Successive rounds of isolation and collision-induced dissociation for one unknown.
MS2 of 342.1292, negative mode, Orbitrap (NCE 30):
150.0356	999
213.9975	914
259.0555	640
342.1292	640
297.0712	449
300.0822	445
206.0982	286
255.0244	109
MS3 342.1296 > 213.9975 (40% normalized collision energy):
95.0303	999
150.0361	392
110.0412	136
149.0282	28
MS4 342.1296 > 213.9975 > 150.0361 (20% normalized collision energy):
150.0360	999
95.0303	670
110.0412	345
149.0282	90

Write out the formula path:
C15H21FN3O3S- -(C7H16N2)-> C8H5FNO3S- -(O2S)-> C8H5FNO-
How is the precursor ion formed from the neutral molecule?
[M-H]-
Formula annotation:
C15H22FN3O3S
What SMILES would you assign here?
CC1CC(NS(=O)(=O)c2cc(F)ccc2NCC(=O)N(C)C)C1
